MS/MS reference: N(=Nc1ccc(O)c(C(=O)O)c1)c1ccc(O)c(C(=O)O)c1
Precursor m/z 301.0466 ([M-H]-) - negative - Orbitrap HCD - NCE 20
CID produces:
mass=213.066, height=5 = C12H9N2O2- | mass=257.056, height=2 = C13H9N2O4- | mass=283.035, height=100 = C14H7N2O5- | mass=301.045, height=47 = C14H9N2O6-
